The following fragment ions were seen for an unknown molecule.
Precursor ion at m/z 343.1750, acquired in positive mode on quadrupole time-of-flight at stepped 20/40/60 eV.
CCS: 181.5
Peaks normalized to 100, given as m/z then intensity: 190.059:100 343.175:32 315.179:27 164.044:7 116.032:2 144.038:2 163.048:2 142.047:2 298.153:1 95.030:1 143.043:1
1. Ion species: [M+H]+
2. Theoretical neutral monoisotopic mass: 342.1667
3. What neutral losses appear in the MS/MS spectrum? CO (carbon monoxide) to 315.179
4. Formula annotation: C16H21F3N4O
5. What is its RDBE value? 7
6. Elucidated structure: O=C1NCCN(c2ccc(C(F)(F)F)nn2)C1CC1CCCCC1
